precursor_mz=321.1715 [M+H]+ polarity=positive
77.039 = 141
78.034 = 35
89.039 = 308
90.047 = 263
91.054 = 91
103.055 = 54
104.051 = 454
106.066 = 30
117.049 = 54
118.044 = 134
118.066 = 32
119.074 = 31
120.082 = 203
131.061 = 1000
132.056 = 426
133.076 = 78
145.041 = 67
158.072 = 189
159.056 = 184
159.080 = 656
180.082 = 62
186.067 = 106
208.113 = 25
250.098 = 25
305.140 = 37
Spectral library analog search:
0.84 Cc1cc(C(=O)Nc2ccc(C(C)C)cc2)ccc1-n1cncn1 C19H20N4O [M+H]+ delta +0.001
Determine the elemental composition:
C19H20N4O
Assign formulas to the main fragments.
186.067 C10H8N3O+, 158.072 C9H8N3+, 120.082 C8H10N+, 104.051 C7H6N+, 91.054 C7H7+, 90.047 C7H6+, 89.039 C7H5+, 77.039 C6H5+
What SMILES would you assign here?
Cc1cc(-n2cncn2)ccc1C(=O)Nc1ccc(C(C)C)cc1
Instrument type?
Bruker timsTOF Pro 2
CE:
60 eV
CCS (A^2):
197.4
